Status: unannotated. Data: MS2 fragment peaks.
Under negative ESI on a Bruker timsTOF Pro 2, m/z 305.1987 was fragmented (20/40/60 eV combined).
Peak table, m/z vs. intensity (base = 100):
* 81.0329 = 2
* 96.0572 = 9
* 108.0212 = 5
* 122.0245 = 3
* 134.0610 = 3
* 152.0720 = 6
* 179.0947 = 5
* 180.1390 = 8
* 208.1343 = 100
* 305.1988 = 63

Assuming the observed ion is [M-H]-, M is 305.1987 + 1.0073 = 306.2060 Da.
Elemental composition C16H26N4O2 (+1.3 ppm, RDBE 6), picked from 11 formulas within 10 ppm.
Fragment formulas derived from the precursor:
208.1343 C12H18NO2-, loss of C4H7N3
180.1390 C11H18NO-, loss of C5H7N3O
179.0947 C8H11N4O-, loss of C8H14O
152.0720 C8H10NO2-, loss of C8H15N3
108.0212 C4H2N3O-, loss of C12H23NO
96.0572 C4H6N3-, loss of C12H19NO2
Explained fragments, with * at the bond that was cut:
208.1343 *C(=O)C1(CC(=O)NC(C)(C)C)CCCC1
180.1390 *C1(CC(=O)NC(C)(C)C)CCCC1
108.0212 *C(=O)Nc1cnn(*)c1
96.0572 *Nc1cnn(C)c1
ID: Cn1cc(NC(=O)C2(CC(=O)NC(C)(C)C)CCCC2)cn1  FORMULA: C16H26N4O2
